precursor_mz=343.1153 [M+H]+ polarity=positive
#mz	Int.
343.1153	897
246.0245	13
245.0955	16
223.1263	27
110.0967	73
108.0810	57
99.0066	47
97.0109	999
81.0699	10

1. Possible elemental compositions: C7H15F5N6O4 (+1.5 ppm), C15H22N2O3S2 (+2.5 ppm), C16H15FN6S (+5.1 ppm), C9H18F4N2O7 (+8.8 ppm); 83 CHNOPSFCl formulas within 10 ppm
2. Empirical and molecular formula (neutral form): C15H22N2O3S2
3. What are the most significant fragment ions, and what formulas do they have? 110.0967 C7H12N+, 108.0810 C7H10N+, 97.0109 C5H5S+
4. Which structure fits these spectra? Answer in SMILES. CS(=O)(=O)CC(=O)N(Cc1ccsc1)C1CC12CCNCC2
5. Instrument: Bruker timsTOF Pro 2
6. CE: 20/40/60 eV combined
7. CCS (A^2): 174.5
